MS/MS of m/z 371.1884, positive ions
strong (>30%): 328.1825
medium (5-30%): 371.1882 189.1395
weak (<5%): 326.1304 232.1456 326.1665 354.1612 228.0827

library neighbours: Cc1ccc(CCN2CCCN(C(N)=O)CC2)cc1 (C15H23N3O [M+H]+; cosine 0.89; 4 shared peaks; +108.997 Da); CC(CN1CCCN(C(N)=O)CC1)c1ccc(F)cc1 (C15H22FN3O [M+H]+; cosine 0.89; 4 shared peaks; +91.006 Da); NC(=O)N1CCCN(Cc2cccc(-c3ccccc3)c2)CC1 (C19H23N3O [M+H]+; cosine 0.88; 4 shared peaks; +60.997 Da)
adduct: [M+H]+
candidate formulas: C14H31ClN4O3S (+1.6 ppm), C20H23FN4O2 (+1.7 ppm), C19H27FO6 (+5.3 ppm), C15H26N6O3S (+6.5 ppm), C17H24F6N2 (-8.8 ppm); 65 CHNOPSFCl formulas within 10 ppm
formula: C20H23FN4O2
precursor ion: C20H24FN4O2+
groups: amide, tertiary amine, urea, benzene ring, aryl fluoride
smiles: NC(=O)N1CCCN(C(C(=O)Nc2ccc(F)cc2)c2ccccc2)CC1
instrument: Bruker timsTOF Pro 2
collision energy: 20 eV
ccs: 190.4
